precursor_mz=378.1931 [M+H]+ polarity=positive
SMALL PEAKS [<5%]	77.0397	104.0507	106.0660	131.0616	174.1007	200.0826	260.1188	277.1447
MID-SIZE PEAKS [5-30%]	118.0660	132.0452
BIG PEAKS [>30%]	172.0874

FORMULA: C21H23N5O2
FRAGMENTS: 200.0826 C11H10N3O+; 172.0874 C10H10N3+; 132.0452 C8H6NO+; 118.0660 C8H8N+
SMILES: CC(=O)N(C)Cc1cccc(NC(=O)Cc2nnc(-c3ccccc3)n2C)c1
INSTRUMENT: Bruker timsTOF Pro 2
COLLISION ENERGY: 60 eV
CCS: 191.0
